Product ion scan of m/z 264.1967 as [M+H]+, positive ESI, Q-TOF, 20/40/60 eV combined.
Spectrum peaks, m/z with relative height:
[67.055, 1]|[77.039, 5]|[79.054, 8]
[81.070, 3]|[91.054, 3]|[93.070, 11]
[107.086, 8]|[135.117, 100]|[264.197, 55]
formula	C16H25NO2
smiles	C1C2CC3CC(C2)CC1(C(=O)NCC1CCCO1)C3
